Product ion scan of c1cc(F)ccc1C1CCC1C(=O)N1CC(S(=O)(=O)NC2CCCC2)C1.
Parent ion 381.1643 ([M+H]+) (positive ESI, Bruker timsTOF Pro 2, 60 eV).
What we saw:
{69.0704, 20} [C5H9+]  {72.0454, 3} [C3H6NO+]  {98.0969, 22} [C6H12N+]  {109.0452, 18} [C7H6F+]  {110.0602, 4} [C6H8NO+]  {112.1128, 9} [C7H14N+]  {124.1124, 22}  {126.1278, 3}  {135.0602, 3} [C9H8F+]  {137.0381, 100} [C3H9N2O2S+]
{149.0763, 5} [C10H10F+]  {191.0493, 5}
CCS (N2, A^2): 190.8
